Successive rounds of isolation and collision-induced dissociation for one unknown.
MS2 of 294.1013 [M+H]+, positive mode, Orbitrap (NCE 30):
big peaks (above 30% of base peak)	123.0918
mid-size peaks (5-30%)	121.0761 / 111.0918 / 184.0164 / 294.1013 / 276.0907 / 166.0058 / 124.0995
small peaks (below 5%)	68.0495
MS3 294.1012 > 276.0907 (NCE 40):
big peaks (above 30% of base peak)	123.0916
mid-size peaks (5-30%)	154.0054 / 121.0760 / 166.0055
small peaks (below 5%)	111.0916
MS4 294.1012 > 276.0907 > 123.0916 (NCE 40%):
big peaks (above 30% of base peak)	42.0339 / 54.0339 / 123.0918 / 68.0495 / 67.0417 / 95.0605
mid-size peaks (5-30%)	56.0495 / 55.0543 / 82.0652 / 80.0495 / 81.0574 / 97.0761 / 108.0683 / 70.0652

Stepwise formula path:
C14H17ClN3O2+ -(H2O)-> C14H15ClN3O+ -(C7H4ClNO)-> C7H11N2+
Question: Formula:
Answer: C14H16ClN3O2
Question: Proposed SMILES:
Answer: CCc1nn(C)cc1CNc1ccc(Cl)c(C(=O)O)c1
